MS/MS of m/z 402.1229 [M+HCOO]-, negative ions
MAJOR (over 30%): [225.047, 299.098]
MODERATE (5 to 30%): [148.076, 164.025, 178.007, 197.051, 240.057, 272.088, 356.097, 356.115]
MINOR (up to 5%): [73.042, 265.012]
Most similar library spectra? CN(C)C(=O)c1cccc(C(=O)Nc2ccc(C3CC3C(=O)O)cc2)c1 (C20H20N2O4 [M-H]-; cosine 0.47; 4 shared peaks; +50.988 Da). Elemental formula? C19H20ClN3O2. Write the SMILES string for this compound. NCC(=O)NCC(=O)N1Cc2cc(Cl)ccc2CC1c1ccccc1. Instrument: Bruker timsTOF Pro 2. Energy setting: 40 eV. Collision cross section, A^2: 191.6.
